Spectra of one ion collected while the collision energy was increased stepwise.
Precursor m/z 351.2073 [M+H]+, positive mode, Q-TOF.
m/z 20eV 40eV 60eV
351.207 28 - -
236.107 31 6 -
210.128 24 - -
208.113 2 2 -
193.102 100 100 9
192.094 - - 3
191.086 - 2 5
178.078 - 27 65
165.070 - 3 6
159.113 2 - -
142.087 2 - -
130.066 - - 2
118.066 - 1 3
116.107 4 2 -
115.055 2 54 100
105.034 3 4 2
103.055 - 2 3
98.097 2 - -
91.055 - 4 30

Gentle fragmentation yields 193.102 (C15H13+) as the main ion, while stronger fragmentation makes 115.055 (C9H7+) the main ion.
1. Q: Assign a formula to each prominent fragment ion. 236.107 C16H14NO+, 210.128 C15H16N+, 193.102 C15H13+, 178.078 C14H10+, 115.055 C9H7+, 91.055 C7H7+
2. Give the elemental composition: C22H26N2O2
3. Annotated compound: N-[2-(oxolan-3-yl)ethyl]-3-phenyl-1,2,3,4-tetrahydroisoquinoline-2-carboxamide
4. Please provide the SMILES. O=C(NCCC1CCOC1)N1Cc2ccccc2CC1c1ccccc1
